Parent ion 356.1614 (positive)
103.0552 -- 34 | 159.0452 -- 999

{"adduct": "[M+H]+", "neutral_mass": "355.1532", "formula": "C19H21N3O4", "precursor_ion": "C19H22N3O4+", "fragments": "159.0452 C10H7O2+; 103.0552 C8H7+", "smiles": "Cc1c(C(=O)N2CCOCC2c2nnc(C(C)C)o2)oc2ccccc12", "instrument": "Bruker timsTOF Pro 2", "collision_energy": "40 eV", "ccs": "187.1"}
